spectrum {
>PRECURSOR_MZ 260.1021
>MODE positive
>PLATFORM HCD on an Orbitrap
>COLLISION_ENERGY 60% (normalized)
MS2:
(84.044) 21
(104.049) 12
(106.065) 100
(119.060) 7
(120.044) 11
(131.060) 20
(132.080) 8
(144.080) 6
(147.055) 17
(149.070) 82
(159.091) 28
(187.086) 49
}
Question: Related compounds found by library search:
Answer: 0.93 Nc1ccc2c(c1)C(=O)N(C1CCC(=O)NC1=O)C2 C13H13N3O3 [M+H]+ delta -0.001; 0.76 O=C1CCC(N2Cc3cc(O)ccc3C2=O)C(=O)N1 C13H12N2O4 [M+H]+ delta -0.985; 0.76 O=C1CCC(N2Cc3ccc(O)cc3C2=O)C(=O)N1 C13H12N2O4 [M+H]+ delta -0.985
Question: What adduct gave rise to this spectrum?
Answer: [M+H]+
Question: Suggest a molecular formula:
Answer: C13H13N3O3
Question: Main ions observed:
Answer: 187.086 C11H11N2O+; 159.091 C10H11N2+; 149.070 C8H9N2O+; 147.055 C8H7N2O+; 131.060 C8H7N2+; 106.065 C7H8N+; 104.049 C7H6N+; 84.044 C4H6NO+
Question: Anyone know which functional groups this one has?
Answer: lactam, imide, aniline nitrogen, benzene ring
Question: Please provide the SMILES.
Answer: Nc1cccc2c1CN(C1CCC(=O)NC1=O)C2=O
Question: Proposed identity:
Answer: Lenalidomide
